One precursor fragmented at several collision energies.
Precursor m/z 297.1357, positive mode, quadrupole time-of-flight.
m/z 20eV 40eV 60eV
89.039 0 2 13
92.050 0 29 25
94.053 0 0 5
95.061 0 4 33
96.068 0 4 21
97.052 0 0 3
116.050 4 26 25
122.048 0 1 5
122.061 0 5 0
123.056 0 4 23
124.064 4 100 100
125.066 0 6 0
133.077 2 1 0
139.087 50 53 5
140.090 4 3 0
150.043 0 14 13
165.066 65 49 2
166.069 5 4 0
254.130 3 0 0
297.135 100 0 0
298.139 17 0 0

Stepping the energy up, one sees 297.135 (C16H17N4O2+) lose its lead to 124.064 (C6H8N2O+).
adduct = [M+H]+
formula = C16H16N4O2
smiles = COc1ccc(C)nc1NC(=O)NCc1cccc(C#N)c1
name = 1-[(3-cyanophenyl)methyl]-3-(3-methoxy-6-methylpyridin-2-yl)urea
